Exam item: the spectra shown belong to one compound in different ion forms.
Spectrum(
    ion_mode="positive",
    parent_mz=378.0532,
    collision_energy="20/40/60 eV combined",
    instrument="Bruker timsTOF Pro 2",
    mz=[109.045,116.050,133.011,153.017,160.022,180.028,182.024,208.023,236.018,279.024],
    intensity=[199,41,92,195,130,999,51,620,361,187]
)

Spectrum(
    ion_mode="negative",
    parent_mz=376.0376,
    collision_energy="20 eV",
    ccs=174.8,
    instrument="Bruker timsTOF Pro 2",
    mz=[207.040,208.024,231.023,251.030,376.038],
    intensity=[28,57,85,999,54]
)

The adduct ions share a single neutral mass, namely 377.0459 from 378.0532 as [M+H]+; 377.0449 from 376.0376 as [M-H]-.
formula: C14H11F4N3O3S
fragments: from the [M-H]- precursor, 251.030 C11H8FN2O2S-; 231.023 C11H7N2O2S-; 208.024 C10H7FNOS-
smiles: O=C(Cn1c(-c2ccccc2F)csc1=O)NC(=O)NCC(F)(F)F
